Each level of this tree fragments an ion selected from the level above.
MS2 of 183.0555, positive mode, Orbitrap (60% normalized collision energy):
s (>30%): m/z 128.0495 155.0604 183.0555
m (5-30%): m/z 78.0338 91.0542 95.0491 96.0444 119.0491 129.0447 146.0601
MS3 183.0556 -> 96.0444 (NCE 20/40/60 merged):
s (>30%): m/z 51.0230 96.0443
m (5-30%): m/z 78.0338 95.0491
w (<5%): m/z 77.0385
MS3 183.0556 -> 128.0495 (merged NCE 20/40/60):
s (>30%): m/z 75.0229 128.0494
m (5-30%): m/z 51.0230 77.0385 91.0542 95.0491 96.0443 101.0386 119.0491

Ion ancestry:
C11H7N2O+ -(C2HNO)-> C9H6N+
Ion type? [M+H]+. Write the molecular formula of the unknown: C11H6N2O. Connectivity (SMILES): O=C1c2ncccc2-c2cccnc21. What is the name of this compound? 1,8-Diazafluoren-9-one.
